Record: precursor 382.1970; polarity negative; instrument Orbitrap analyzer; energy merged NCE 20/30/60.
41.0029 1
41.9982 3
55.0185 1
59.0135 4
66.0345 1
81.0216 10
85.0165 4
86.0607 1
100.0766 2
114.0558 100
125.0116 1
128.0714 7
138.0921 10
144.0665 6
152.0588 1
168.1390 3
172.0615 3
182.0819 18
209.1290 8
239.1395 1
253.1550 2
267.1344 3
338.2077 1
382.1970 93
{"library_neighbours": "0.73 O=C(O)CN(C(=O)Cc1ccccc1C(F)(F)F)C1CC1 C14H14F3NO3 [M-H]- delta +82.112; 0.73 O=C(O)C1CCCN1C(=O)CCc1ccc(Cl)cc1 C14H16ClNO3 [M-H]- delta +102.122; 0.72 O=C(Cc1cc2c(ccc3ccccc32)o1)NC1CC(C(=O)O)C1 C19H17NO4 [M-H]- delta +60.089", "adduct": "[M-H]-", "neutral_mass": "383.2056", "formula": "C18H29N3O6", "fragments": "182.0819 C9H12NO3-, 138.0921 C8H12NO-, 114.0558 C5H8NO2-", "diagnostic_ions": "59.0135 = acetate or sugar cross-ring ion, 41.9982 = cyanate", "smiles": "C1(C(=O)NC(C(=O)N2CCCC2C(=O)O)C(C)CC)OC1C(=O)NCCC"}
